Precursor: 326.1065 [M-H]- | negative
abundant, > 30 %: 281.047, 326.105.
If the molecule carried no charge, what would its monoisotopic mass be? 327.1138
Candidate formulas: C18H18ClN3O (-0.2 ppm), C9H22N5O4PS (+2.3 ppm), C12H19F2NO7 (+2.5 ppm); 22 CHNOPSFCl formulas within 5 ppm
Molecular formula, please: C18H18ClN3O
Which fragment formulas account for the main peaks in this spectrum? 281.047 C16H10ClN2O-
Determine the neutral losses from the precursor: C2H7N (dimethylamine or ethylamine) to 281.047
Suggested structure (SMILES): CCNCc1cc(Nc2ccnc3cc(Cl)ccc23)ccc1O
Which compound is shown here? desethylamodiaquine
Which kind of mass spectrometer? Orbitrap ID-X
Collision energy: NCE 20
